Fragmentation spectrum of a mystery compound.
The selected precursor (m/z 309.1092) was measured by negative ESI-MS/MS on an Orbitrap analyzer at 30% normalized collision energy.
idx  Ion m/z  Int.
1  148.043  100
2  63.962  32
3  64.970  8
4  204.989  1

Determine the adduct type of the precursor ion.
[M-H]-
Write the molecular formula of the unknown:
C12H20F2N2O3S
Top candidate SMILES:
O=C(NC1CCC(F)(F)CC1)N1CCCS(=O)(=O)CC1
